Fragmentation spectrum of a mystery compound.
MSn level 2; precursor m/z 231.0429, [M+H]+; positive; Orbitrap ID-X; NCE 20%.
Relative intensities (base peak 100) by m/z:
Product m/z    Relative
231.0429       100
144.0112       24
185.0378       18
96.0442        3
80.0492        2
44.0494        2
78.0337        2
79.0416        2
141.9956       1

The [M+H]+ assignment implies a neutral mass of 231.0429 - 1.0073 = 230.0356 Da.
Candidate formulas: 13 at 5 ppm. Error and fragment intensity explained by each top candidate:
C6H12FO6P +0.3 ppm, 33%
C9H3FN6O +1.7 ppm, 51%
C8H10N2O4S -2.2 ppm, 100%
C6H4F2N6O2 -3.3 ppm, 94%
C8H7F5O2 -4.3 ppm, 33%
The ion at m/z 44.0494 discriminates the candidates: C8H10N2O4S gives C2H6N+, while C6H4F2N6O2 offers no subformula.
Result: C8H10N2O4S explains the most MS/MS signal at -2.2 ppm, RDBE 5.
Interpreting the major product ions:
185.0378 C7H9N2O2S+, loss of formic acid (or H2O + CO) (CH2O2)
144.0112 C5H6NO2S+, loss of C3H5NO2
Fragments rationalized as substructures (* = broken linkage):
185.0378 *CN(C)S(=O)(=O)c1cccnc1
144.0112 *S(=O)(=O)c1cccnc1
Match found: C8H10N2O4S / CN(CC(=O)O)S(=O)(=O)c1cccnc1
